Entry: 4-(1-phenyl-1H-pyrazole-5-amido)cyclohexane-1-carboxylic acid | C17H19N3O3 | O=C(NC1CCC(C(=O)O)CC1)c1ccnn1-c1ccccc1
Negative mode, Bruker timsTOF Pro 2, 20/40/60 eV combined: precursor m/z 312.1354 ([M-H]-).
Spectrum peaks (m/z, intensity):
116.0503;55%
124.0766;6%
143.0617;4%
168.0668;48%
312.1354;100%
CCS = 177.9
